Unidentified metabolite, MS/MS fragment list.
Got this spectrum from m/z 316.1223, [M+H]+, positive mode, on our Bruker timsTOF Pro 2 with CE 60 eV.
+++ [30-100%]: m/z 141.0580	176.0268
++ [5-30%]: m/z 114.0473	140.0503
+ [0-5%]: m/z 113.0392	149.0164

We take [M+H]+, so the intact neutral weighs 316.1223 - 1.0073 = 315.1150 Da.
Within 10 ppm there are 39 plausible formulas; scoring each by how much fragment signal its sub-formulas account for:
C15H17N5OS -1.1 ppm, 100%
C17H18ClN3O +3.8 ppm, 100%
C16H18N3O2P +4.3 ppm, 100%
C10H12F3N9 -5.6 ppm, 99%
C15H14FN5O2 +5.9 ppm, 100%
C17H18ClN3O and C15H17N5OS tie on the fragments. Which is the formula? C17H18ClN3O (+3.8 ppm, RDBE 10).
Product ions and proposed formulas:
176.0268 C10H7ClN+, loss of C7H12N2O
141.0580 C10H7N+, loss of C7H12ClN2O
140.0503 C10H6N+, loss of C7H13ClN2O
Each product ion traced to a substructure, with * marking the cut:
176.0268 *Cc1c(Cl)ccc2cccnc12
141.0580 *Cc1c(*)ccc2cccnc12
140.0503 *Cc1c(*)ccc2cccnc12
Taken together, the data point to O=C1NCC2C1CCCN2Cc1c(Cl)ccc2cccnc12 (C17H18ClN3O).
